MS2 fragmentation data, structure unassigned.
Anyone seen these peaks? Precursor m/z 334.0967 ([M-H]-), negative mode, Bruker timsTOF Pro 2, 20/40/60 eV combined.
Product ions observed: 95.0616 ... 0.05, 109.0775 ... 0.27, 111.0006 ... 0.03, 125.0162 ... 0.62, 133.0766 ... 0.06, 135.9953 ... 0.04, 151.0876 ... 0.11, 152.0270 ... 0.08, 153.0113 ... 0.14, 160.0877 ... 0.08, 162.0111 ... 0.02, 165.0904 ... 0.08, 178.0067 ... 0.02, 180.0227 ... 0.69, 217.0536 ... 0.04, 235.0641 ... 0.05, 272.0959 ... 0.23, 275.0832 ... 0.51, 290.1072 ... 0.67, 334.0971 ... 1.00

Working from [M-H]-: M = 334.0967 + 1.0073 = 335.1040 Da.
Only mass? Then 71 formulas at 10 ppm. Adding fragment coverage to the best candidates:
C16H18ClN3O3 +0.9 ppm, 100%
C15H18N3O4P +1.4 ppm, 100%
C14H14FN5O4 +3.0 ppm, 99%
C14H17N5O3S -3.7 ppm, 98%
No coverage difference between C16H18ClN3O3 and C15H18N3O4P was observed; formula = C16H18ClN3O3 (+0.9 ppm, RDBE 9).
Going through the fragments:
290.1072 C15H17ClN3O-, loss of carbon dioxide (CO2)
272.0959 C15H15ClN3-, loss of CH2O3
180.0227 C9H7ClNO-, loss of C7H10N2O2
125.0162 C7H6Cl-, loss of C9H11N3O3
109.0775 C6H9N2-, loss of C10H8ClNO3
Product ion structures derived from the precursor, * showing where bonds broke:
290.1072 *CN(Cc1ccc(Cl)cc1)C(=O)c1cc(CC)nn1C
125.0162 *Cc1ccc(Cl)cc1
109.0775 *c1cc(CC)nn1C
We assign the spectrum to 2-{N-[(4-chlorophenyl)methyl]-1-(3-ethyl-1-methyl-1H-pyrazol-5-yl)formamido}acetic acid, formula C16H18ClN3O3, SMILES CCc1cc(C(=O)N(CC(=O)O)Cc2ccc(Cl)cc2)n(C)n1.
